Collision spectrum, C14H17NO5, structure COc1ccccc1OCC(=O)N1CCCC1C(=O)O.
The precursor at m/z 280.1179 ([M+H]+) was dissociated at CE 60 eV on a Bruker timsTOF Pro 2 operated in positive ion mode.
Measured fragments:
TALL: m/z 121.0290, 122.0369
MEDIUM: m/z 70.0661, 77.0393, 92.0265, 112.0763
SHORT: m/z 79.0547, 81.0341, 94.0417, 109.0289, 109.0652
